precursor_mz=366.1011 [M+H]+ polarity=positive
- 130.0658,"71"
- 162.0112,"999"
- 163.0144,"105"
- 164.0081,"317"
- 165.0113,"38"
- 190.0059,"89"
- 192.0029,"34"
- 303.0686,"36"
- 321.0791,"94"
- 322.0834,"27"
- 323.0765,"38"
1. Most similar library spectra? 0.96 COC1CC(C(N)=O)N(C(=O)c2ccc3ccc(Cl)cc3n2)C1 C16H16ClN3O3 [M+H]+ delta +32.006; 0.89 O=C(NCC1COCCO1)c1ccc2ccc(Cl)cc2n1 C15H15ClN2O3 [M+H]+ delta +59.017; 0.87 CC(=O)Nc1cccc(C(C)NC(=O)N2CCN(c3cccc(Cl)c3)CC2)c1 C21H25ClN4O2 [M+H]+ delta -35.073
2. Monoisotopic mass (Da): 365.0931
3. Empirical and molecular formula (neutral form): C20H16ClN3O2
4. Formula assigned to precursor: C20H17ClN3O2+
5. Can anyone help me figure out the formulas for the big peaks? 321.0791 C19H14ClN2O+, 190.0059 C10H5ClNO+, 162.0112 C9H5ClN+
6. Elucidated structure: NC(=O)C1Cc2ccccc2CN1C(=O)c1ccc2ccc(Cl)cc2n1
7. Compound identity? (3S)-2-(7-chloroquinoline-2-carbonyl)-1,2,3,4-tetrahydroisoquinoline-3-carboxamide
8. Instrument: Bruker timsTOF Pro 2
9. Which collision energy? 40 eV
10. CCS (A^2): 183.2
